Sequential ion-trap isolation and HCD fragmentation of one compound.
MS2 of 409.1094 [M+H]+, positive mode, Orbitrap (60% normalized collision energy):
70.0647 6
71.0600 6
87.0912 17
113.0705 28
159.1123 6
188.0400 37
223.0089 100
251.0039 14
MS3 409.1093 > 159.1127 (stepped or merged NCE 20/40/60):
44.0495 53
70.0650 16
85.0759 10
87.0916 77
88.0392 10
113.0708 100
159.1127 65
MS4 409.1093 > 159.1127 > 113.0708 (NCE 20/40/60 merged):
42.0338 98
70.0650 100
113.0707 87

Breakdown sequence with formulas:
C18H22ClN4O3S+ -(C11H7ClN2OS)-> C7H15N2O2+ -(C2H6O)-> C5H9N2O+
{"formula": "C18H21ClN4O3S", "smiles": "CCOC(=O)N1CCN(C(=O)Cc2csc(Nc3cccc(Cl)c3)n2)CC1"}
